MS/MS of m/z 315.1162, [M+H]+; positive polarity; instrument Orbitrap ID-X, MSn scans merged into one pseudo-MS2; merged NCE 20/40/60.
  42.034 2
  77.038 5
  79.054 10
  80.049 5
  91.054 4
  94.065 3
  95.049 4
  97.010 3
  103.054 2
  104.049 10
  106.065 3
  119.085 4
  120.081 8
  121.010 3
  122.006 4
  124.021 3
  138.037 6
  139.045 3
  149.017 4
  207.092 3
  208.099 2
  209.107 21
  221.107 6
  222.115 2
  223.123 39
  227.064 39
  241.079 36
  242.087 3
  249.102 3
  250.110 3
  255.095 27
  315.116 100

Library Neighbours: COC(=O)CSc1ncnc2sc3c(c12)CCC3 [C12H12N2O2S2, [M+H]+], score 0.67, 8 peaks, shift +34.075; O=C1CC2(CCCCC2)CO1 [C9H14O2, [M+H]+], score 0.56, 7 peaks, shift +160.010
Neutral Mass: 314.1089
Candidate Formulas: C17H18N2O2S (+0.1 ppm), C25H14 (-2.0 ppm), C14H22ClF3S (+2.0 ppm); 25 CHNOPSFCl formulas within 5 ppm
Formula: C17H18N2O2S
Precursor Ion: C17H19N2O2S+
Diagnostic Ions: 77.038 = phenyl
Name: methyl 2-[(2-phenyl-5,6,7,8-tetrahydroquinazolin-4-yl)sulfanyl]acetate
Smiles: COC(=O)CSc1nc(-c2ccccc2)nc2c1CCCC2
